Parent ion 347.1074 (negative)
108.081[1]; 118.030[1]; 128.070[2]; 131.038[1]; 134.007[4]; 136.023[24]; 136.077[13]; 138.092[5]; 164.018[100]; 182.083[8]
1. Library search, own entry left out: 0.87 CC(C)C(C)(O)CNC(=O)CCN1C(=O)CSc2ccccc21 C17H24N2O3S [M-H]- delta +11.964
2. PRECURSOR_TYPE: [M-H]-
3. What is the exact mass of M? 348.1144
4. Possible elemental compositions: C17H20N2O4S (+0.9 ppm), C12H23F3N2O2S2 (-1.8 ppm), C11H20ClF3N4O3 (-8.4 ppm); 90 CHNOPSFCl formulas within 10 ppm
5. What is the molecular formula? C17H20N2O4S
6. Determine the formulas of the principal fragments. 182.083 C9H12NO3-; 164.018 C8H6NOS-; 138.092 C8H12NO-; 136.077 C8H10NO-; 136.023 C7H6NS-
7. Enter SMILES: O=C(O)C1CCCCN1C(=O)CCN1C(=O)CSc2ccccc21
8. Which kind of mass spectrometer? Bruker timsTOF Pro 2
9. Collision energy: 40 eV
10. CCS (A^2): 252.5
